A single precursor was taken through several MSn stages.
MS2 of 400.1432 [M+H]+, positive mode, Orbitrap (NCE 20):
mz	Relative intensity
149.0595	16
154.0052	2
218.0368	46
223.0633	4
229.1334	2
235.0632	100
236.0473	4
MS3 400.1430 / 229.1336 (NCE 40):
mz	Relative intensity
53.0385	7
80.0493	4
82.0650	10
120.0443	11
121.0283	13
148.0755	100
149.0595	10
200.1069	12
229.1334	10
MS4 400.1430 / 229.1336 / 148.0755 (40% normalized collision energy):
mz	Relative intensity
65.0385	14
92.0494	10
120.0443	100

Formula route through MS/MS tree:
C21H23ClN3O3+, minus C7H6ClNO2 gives C14H17N2O+, minus C5H7N gives C9H10NO+
Deduce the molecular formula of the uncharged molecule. C21H22ClN3O3
Compound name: 8'-CHLORO-1-(4-ETHOXYBENZOYL)-3',4'-DIHYDRO-1'H-SPIRO[PIPERIDINE-4,2'-QUINAZOLIN]-4'-ONE
Translate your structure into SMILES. CCOc1ccc(C(=O)N2CCC3(CC2)NC(=O)c2cccc(Cl)c2N3)cc1
